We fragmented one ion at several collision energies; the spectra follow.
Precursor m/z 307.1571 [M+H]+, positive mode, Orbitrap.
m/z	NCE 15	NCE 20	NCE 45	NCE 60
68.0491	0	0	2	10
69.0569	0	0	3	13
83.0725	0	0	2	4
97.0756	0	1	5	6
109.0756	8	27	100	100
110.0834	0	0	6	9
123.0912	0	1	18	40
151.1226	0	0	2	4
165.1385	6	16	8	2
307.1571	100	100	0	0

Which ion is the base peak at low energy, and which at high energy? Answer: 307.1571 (C17H24ClN2O+) and 109.0756 (C6H9N2+), respectively.
Question: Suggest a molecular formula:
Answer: C17H23ClN2O
Question: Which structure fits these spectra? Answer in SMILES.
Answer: Cc1ccc(OCCCCCc2c(C)n[nH]c2C)c(Cl)c1
